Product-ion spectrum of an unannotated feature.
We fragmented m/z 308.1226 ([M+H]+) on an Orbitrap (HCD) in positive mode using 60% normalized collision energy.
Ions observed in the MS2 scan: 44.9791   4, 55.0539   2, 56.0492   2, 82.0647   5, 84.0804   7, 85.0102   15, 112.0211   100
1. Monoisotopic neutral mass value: 307.1155
2. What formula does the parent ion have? C15H19FN3OS+
3. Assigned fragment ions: 112.0211 C5H6NS+, 84.0804 C5H10N+, 82.0647 C5H8N+
4. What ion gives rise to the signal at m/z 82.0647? C5H8N+
5. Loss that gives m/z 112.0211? C10H13FN2O
6. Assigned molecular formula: C15H18FN3OS
7. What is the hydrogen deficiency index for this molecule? 8
8. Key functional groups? tertiary amine; pyridine; pyrrolidine; thiazole; aryl fluoride
9. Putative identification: 5-fluoro-2-({1-[(4-methyl-1,3-thiazol-5-yl)methyl]pyrrolidin-3-yl}methoxy)pyridine
10. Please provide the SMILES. C(c1scnc1C)N1CCC(COc2ccc(F)cn2)C1
